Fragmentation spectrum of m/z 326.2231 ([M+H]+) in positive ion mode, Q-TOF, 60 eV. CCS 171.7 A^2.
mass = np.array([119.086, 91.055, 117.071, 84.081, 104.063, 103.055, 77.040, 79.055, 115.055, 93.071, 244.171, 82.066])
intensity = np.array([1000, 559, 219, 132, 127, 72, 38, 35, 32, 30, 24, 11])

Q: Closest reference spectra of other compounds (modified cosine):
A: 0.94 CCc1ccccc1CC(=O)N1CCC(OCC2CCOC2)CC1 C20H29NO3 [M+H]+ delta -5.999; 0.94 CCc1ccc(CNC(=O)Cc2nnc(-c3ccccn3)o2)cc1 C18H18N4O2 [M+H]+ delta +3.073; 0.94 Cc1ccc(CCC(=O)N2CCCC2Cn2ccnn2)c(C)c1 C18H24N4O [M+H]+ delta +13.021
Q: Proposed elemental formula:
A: C20H27N3O
Q: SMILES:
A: CCc1ccc(CCC(=O)N2CCCC2Cn2ccnc2C)cc1
